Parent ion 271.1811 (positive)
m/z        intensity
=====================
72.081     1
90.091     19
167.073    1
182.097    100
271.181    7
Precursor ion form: [M+H]+
What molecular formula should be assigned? C17H22N2O
Main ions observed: 182.097 C13H12N+, 90.091 C4H12NO+
RDB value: 8
Predicted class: Benzenoids > Benzene and substituted derivatives > Benzylethers
State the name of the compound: UNII-WC177DTO9Q
Enter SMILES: CN(C)CCOC(C)(c1ccccc1)c1ccccn1
MS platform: Orbitrap ID-X
Which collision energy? 15% (normalized)
